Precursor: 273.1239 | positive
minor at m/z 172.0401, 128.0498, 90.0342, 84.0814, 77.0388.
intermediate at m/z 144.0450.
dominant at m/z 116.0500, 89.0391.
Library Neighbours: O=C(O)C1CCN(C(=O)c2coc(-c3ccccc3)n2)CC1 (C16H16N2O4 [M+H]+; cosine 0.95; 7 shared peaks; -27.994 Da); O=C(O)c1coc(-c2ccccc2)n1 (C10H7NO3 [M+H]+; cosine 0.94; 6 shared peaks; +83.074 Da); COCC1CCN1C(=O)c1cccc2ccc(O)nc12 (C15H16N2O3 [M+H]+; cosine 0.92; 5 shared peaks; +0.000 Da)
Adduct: [M+H]+
Formula: C15H16N2O3
Fragments: 144.0450 C9H6NO+; 116.0500 C8H6N+; 77.0388 C6H5+
Name: [(2S)-1-(2-phenyl-1,3-oxazole-4-carbonyl)pyrrolidin-2-yl]methanol
Smiles: O=C(c1coc(-c2ccccc2)n1)N1CCCC1CO
Instrument: Bruker timsTOF Pro 2
Collision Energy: 60 eV
Ccs: 162.8
